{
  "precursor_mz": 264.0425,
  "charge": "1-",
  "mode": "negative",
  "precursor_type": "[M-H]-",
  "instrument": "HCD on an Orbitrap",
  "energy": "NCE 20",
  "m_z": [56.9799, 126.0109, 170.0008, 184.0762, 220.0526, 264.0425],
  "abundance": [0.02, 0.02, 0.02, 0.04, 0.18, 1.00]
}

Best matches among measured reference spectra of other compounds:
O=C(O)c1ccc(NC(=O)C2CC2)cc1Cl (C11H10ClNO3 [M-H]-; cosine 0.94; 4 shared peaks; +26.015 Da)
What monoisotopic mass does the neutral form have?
265.0506
Top-ranked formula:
C13H12ClNO3
Canonical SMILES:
O=C(O)c1ccc(NC(=O)C2CC=CC2)cc1Cl
